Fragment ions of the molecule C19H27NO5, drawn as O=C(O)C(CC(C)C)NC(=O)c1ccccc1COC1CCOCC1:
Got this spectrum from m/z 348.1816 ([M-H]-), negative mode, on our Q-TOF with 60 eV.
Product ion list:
MAJOR at m/z 131.037 132.046 [C8H6NO-] 144.046 [C9H6NO-].
MODERATE at m/z 77.040 [C6H5-] 82.065 [C5H8N-] 91.056 [C7H7-] 101.063 [C5H9O2-] 102.035 [C7H4N-] 117.070 [C9H9-] 143.039 [C9H5NO-] 184.079 [C12H10NO-].
MINOR at m/z 105.043 107.051 [C7H7O-] 157.052 190.122 245.104.
